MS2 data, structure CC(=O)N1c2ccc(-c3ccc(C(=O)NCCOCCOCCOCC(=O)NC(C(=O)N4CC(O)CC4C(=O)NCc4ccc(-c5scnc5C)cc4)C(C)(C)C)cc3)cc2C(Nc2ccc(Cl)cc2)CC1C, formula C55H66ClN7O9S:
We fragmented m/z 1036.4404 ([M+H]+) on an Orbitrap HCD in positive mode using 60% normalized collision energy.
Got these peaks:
68.0492 [9.9] 86.0598 [21.1] 188.0530 [100.0] 205.0886 [50.6] 219.1044 [8.5] 247.0996 [13.7] 248.1082 [10.3] 275.1191 [20.7] 290.1187 [56.2] 291.1505 [6.8]
333.1612 [31.9]
